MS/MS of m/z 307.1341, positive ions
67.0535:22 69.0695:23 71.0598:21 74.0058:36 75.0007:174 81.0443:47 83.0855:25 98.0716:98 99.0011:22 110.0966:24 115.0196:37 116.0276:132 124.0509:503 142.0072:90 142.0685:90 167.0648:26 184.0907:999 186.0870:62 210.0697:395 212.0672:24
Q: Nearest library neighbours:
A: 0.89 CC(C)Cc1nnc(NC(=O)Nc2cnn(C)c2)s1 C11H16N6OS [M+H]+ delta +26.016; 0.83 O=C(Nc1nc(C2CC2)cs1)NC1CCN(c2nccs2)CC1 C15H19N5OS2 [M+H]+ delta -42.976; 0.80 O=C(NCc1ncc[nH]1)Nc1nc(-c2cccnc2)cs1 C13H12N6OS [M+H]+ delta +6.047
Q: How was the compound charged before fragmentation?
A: [M+H]+
Q: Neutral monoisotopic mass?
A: 306.1263
Q: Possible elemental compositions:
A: C13H18N6OS (+1.8 ppm), C20H18O3 (+4.0 ppm), C15H19ClN4O (+6.8 ppm); 39 CHNOPSFCl formulas within 10 ppm
Q: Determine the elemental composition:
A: C13H18N6OS
Q: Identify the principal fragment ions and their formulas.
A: 210.0697 C9H12N3OS+; 184.0907 C8H14N3S+; 124.0509 C5H6N3O+; 116.0276 C3H6N3S+; 98.0716 C4H8N3+
Q: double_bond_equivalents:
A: 8
Q: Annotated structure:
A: C1CCC(Cc2nnc(NC(=O)Nc3cnn(C)c3)s2)C1
Q: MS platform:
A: Bruker timsTOF Pro 2
Q: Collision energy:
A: 40 eV
Q: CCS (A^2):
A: 177.6
